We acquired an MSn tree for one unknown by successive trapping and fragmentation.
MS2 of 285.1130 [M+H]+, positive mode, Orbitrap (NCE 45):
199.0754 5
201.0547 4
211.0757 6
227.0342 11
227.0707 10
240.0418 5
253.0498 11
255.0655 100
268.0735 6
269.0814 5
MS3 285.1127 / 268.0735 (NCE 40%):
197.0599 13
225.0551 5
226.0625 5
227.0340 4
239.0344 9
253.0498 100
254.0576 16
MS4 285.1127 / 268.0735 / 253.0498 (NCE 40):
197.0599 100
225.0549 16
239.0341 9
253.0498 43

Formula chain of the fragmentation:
C17H17O4+, minus CH5 gives C16H12O4+, minus CH3 gives C15H9O4+
FORMULA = C17H16O4
NAME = Benahorin
SMILES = C=CC(C)(C)c1c2ccoc2c(OC)c2oc(=O)ccc12
